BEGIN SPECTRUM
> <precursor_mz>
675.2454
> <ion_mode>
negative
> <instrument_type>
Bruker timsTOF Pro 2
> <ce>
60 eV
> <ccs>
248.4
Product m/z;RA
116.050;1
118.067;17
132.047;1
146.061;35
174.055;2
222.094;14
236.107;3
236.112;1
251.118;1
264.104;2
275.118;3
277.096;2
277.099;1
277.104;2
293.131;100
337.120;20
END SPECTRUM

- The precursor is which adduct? [2M-H]-
- what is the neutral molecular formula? C19H18N2O4
- Which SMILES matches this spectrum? C(C)(=O)NCc1ccc(C(=O)N2CCc3cc(C(=O)O)ccc32)cc1
- What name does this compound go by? 1-[4-(acetamidomethyl)benzoyl]-2,3-dihydro-1H-indole-5-carboxylic acid
